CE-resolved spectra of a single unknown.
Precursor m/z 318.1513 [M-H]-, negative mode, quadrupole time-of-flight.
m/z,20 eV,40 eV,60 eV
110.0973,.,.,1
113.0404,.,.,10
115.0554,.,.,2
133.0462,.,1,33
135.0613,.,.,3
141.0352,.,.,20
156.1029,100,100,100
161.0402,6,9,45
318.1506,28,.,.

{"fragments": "156.1029 C8H14NO2-, 133.0462 C9H6F-", "formula": "C18H22FNO3", "smiles": "O=C(O)CCC1CCCN(C(=O)CC=Cc2ccc(F)cc2)C1", "name": "3-{1-[4-(4-fluorophenyl)but-3-enoyl]piperidin-3-yl}propanoic acid"}
